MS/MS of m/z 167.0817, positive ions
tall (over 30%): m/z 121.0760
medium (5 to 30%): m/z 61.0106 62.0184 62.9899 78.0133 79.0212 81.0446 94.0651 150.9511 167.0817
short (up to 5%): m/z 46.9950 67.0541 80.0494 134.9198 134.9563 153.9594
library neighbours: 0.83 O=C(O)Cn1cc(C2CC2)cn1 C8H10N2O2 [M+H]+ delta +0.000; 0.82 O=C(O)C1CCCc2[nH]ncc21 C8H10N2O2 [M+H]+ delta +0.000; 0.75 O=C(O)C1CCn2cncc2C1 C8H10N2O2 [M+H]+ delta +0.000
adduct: [M+H]+
candidate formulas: C8H10N2O2 (+1.2 ppm)
formula: C8H10N2O2
precursor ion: C8H11N2O2+
smiles: O=C(O)Cn1ccc(C2CC2)n1
instrument: Orbitrap ID-X
collision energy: NCE 30%
